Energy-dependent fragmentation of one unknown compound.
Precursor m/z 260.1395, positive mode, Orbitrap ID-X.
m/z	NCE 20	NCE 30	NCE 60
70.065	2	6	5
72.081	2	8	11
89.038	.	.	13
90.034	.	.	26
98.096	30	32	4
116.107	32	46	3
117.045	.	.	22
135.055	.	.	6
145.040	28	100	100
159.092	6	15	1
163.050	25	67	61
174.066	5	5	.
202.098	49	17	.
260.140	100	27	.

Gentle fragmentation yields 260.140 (C14H18N3O2+) as the main ion, while stronger fragmentation makes 145.040 (C8H5N2O+) the main ion.
What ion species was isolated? [M+H]+
Label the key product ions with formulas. 202.098 C11H12N3O+, 145.040 C8H5N2O+, 117.045 C7H5N2+, 116.107 C6H14NO+, 98.096 C6H12N+, 72.081 C4H10N+
Based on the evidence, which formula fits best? C14H17N3O2
2D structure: CC1CN(C(=O)c2n[nH]c3ccccc23)CCCO1
